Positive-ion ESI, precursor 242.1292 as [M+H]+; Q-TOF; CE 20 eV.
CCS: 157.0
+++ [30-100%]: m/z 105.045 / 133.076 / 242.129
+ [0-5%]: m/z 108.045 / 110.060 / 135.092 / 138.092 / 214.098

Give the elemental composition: C14H15N3O
Report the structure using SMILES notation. CCN(C(=O)c1cccnc1)c1cccnc1C
